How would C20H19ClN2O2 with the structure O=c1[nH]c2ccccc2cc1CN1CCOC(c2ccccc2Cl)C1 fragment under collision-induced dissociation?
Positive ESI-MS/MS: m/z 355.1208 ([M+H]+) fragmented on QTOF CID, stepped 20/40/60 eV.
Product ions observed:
mz  rel_int  ion
103.055  7  C8H7+
115.055  5  C9H7+
128.050  5  C9H6N+
130.066  50  C9H8N+
158.061  100  C10H8NO+
355.121  55  C20H20ClN2O2+
CCS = 181.9
